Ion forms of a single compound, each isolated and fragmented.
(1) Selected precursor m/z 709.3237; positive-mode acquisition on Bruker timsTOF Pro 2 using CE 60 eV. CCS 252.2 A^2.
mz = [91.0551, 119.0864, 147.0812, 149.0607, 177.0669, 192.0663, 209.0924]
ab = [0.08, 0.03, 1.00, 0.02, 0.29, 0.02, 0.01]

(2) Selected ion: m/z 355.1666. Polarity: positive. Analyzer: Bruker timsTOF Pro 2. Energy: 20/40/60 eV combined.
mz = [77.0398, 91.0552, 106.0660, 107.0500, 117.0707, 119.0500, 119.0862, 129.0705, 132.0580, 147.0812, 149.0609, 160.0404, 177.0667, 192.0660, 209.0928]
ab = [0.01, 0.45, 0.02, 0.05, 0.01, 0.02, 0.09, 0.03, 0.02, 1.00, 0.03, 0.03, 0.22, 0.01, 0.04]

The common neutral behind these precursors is 354.1582 from 709.3237 as [2M+H]+, 354.1593 from 355.1666 as [M+H]+.
FORMULA	C20H22N2O4
FRAGMENTS	from the [2M+H]+ precursor, 177.0669 C9H9N2O2+, 147.0812 C10H11O+, 119.0864 C9H11+, 91.0551 C7H7+
SMILES	COC(=O)c1cccc(CNC(=O)NC2CC(C)Oc3ccccc32)c1
